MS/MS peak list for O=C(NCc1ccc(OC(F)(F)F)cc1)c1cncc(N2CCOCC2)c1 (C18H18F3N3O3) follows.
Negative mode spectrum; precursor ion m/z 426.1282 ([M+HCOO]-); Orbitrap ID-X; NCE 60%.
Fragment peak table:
- S [above 30% of base peak]: 44.998 / 84.990 [CF3O-] / 94.029
- M [5-30%]: 120.045 [C7H6NO-] / 163.087 [C9H11N2O-]
- W [below 5%]: 102.034 [C7H4N-] / 119.061 [C7H7N2-] / 216.027 [C9H5F3NO2-]
